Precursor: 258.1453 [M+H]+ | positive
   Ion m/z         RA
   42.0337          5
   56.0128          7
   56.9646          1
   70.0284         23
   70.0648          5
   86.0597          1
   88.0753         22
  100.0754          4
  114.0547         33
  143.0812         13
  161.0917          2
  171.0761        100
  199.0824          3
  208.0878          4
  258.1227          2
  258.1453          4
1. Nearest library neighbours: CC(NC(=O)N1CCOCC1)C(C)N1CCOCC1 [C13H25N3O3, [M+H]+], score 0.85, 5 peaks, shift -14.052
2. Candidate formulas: C11H19N3O4 (+1.8 ppm), C8H20FN3O5 (-2.6 ppm), C12H15N7 (-3.4 ppm); 5 CHNOPSFCl formulas within 5 ppm
3. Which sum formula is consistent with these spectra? C11H19N3O4
4. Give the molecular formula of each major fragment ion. 171.0761 C7H11N2O3+, 114.0547 C5H8NO2+, 70.0284 C3H4NO+
5. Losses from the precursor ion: C4H9NO (morpholine) to 171.0761
6. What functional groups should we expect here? amide, urea, morpholine
7. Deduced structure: O=C(CNC(=O)N1CCOCC1)N1CCOCC1
8. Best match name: N-[2-(morpholin-4-yl)-2-oxoethyl]morpholine-4-carboxamide
9. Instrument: Orbitrap ID-X
10. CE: stepped or merged NCE 15/20/60
